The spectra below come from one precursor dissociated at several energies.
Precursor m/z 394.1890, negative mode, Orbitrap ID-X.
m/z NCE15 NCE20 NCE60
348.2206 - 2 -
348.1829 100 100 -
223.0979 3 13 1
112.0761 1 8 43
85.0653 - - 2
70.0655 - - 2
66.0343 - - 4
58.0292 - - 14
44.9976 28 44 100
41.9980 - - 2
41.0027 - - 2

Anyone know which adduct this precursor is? [M+HCOO]-. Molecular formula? C20H23N5O. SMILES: c1nccn2c(NCCC(=O)NCC3CC3)c(-c3ccc(C)cc3)nc12. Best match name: N-(CYCLOPROPYLMETHYL)-3-{[2-(4-METHYLPHENYL)IMIDAZO[1,2-A]PYRAZIN-3-YL]AMINO}PROPANAMIDE.
